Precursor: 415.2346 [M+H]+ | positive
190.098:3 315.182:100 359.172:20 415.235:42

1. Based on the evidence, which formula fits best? C22H30N4O4
2. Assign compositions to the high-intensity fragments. 359.172 C18H23N4O4+; 315.182 C17H23N4O2+
3. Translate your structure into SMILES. Cc1cc(=O)c(-c2noc(C3CCN(C(=O)OC(C)(C)C)C(C)C3)n2)c2n1CCC2
4. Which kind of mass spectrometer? Bruker timsTOF Pro 2
5. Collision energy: 20 eV
6. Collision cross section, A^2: 210.9
